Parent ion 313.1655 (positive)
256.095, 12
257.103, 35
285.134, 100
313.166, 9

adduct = [M+H]+
candidate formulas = C17H20N4O2 (-1.3 ppm), C8H22FN8O2P (-1.6 ppm), C16H24O6 (+3.0 ppm); 17 CHNOPSFCl formulas within 5 ppm
formula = C17H20N4O2
fragments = 285.134 C15H17N4O2+, 257.103 C13H13N4O2+, 256.095 C13H12N4O2+
smiles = CCOc1ccc(-n2nc3c(OCC)nnc(C)c3c2C)cc1
instrument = Orbitrap ID-X
collision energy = NCE 45
